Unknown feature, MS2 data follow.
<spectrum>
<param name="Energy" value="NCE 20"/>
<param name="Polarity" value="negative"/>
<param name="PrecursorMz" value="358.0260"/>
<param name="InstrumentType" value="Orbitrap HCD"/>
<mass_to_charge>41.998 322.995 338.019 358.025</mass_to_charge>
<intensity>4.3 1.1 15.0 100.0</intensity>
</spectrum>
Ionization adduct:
[M-H]-
Deduce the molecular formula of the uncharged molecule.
C16H10ClF4NO2
Please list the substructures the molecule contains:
lactam, methoxy, benzene ring, trifluoromethyl, aryl chloride
SMILES:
COc1ccc(Cl)cc1C1(F)C(=O)Nc2cc(C(F)(F)F)ccc21
What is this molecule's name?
Flindokalner
